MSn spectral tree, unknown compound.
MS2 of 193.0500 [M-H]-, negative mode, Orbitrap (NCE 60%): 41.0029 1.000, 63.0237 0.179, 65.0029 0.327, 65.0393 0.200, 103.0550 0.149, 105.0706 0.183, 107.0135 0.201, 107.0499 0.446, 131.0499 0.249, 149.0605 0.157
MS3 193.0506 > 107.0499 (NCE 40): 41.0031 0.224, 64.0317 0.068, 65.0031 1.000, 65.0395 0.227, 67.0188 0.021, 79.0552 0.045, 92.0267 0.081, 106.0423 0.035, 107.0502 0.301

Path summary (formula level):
C10H9O4- -(C3H2O3)-> C7H7O-
{"formula": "C10H10O4", "smiles": "CC1Cc2cc(O)cc(O)c2C(=O)O1", "name": "6-Hydroxymellein"}
